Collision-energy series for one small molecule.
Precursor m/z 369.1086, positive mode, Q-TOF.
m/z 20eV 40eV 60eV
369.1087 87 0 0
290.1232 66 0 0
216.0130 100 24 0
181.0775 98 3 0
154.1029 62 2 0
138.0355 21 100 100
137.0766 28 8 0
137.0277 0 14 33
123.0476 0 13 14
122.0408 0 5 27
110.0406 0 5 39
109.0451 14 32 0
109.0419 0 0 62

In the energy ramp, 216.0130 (C8H7FNO3S+) starts as the base peak and 138.0355 (C7H5FNO+) ends as it.
Adduct: [M+H]+
Fragments: 290.1232 C16H16F2N2O+; 216.0130 C8H7FNO3S+; 181.0775 C9H10FN2O+; 154.1029 C9H13FN+; 138.0355 C7H5FNO+; 137.0766 C9H10F+; 109.0451 C7H6F+
Formula: C17H18F2N2O3S
Smiles: CC(Cc1ccccc1F)NC(=O)c1cc(F)ccc1NS(C)(=O)=O
